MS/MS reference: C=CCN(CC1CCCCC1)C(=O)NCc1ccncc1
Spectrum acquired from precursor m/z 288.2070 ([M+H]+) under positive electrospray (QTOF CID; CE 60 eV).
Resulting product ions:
79.0422  4 "C5H5N+"
80.0494  23 "C5H6N+"
92.0497  8 "C6H6N+"
93.0576  100 "C6H7N+"
107.0608  25 "C6H7N2+"
117.0456  2 "C7H5N2+"
135.0562  58 "C7H7N2O+"
